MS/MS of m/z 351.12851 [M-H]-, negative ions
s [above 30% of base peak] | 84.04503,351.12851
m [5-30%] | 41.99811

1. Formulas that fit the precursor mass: C19H20N4OS (0.0 ppm), C17H22FN2O3P (+1.6 ppm), C20H21N2O2P (+4.9 ppm); 41 CHNOPSFCl formulas within 5 ppm
2. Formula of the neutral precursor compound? C19H20N4OS
3. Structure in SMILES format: CCc1cc2c(Nc3ccc(CN4CCCC4=O)cc3)ncnc2s1
4. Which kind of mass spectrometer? Orbitrap ID-X
5. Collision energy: stepped or merged NCE 20/45/60
